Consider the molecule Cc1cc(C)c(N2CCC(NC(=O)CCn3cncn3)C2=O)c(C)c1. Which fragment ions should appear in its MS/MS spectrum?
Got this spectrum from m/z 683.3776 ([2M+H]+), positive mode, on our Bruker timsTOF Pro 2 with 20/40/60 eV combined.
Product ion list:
mz,intensity,formula
342.193,100,C18H24N5O2+
273.160,12,C16H21N2O2+
255.149,4,C16H19N2O+
231.149,3,C14H19N2O+
219.151,7,C13H19N2O+
202.123,5,C13H16NO+
124.051,9,C5H6N3O+
CCS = 242.9
